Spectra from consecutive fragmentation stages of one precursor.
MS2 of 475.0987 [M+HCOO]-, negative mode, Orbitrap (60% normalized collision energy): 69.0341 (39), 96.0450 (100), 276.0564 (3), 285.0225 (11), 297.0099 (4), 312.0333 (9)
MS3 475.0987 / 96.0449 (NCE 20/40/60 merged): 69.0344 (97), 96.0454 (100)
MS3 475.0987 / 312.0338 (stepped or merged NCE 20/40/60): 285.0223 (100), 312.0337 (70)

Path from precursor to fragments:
C22H18ClF2N4O4-, minus C17H12ClF2N3O3 gives C5H6NO-
1. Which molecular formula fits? C21H17ClF2N4O2
2. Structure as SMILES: C=CC(=O)N1CCN(c2ncnc3c(F)c(-c4c(O)cccc4F)c(Cl)cc23)CC1
